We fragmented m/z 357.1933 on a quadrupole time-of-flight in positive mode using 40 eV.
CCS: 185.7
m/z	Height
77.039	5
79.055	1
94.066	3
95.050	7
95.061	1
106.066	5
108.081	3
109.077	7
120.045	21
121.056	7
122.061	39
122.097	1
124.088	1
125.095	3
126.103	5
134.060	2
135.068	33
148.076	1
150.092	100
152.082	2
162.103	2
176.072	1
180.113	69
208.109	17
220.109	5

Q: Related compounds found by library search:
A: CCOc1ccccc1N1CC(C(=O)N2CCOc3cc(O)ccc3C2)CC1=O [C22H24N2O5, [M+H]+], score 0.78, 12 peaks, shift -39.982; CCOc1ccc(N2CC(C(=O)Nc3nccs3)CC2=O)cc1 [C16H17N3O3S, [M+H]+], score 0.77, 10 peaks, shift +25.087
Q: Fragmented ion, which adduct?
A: [M+H]+
Q: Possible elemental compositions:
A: C14H27F3N4OS (+0.7 ppm), C12H30ClN6O2P (+1.1 ppm), C19H24N4O3 (+3.3 ppm), C16H28ClF3N2O (+5.0 ppm); 49 CHNOPSFCl formulas within 10 ppm
Q: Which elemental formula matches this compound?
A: C19H24N4O3
Q: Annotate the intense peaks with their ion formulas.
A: 208.109 C10H14N3O2+; 180.113 C9H14N3O+; 150.092 C9H12NO+; 126.103 C6H12N3+; 122.061 C7H8NO+; 120.045 C7H6NO+; 109.077 C6H9N2+; 95.050 C6H7O+
Q: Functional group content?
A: amide, lactam, benzene ring, pyrazole
Q: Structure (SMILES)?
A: CCOc1ccccc1N1CC(C(=O)Nc2c(C)nn(C)c2C)CC1=O
Q: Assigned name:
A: 1-(2-ethoxyphenyl)-5-oxo-N-(1,3,5-trimethyl-1H-pyrazol-4-yl)pyrrolidine-3-carboxamide
